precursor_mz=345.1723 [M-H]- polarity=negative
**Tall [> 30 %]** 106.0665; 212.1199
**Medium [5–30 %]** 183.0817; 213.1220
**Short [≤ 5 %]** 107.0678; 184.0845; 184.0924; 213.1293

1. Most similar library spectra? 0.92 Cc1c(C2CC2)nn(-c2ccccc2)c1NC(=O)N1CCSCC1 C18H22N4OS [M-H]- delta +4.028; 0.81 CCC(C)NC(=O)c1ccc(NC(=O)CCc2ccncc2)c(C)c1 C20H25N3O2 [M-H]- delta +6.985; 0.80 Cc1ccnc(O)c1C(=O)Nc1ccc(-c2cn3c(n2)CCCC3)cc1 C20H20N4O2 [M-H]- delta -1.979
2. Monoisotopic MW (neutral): 346.1794
3. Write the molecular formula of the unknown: C21H22N4O
4. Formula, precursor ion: C21H21N4O-
5. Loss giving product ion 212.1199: C8H7NO
6. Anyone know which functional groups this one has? amide; benzene ring; imidazole
7. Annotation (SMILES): O=C(Nc1cccc(-c2cn3c(n2)CCCC3)c1)c1cc[nH]c1C1CC1
8. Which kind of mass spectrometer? Bruker timsTOF Pro 2
9. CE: 40 eV
10. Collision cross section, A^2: 202.7
